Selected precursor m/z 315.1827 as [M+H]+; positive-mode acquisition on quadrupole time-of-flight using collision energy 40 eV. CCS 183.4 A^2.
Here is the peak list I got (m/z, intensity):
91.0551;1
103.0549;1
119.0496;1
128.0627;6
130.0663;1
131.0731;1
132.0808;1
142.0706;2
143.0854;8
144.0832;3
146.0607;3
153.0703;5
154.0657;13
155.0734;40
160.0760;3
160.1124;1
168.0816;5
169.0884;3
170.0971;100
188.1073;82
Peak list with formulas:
188.1073 C12H14NO+; 170.0971 C12H12N+; 155.0734 C11H9N+; 154.0657 C11H8N+; 143.0854 C11H11+
Suggest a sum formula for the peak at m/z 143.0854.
C11H11+
What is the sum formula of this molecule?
C17H22N4O2
Structure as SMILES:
Cc1ccc(N2CCCC2)c(C(=O)Nc2cc(CO)nn2C)c1
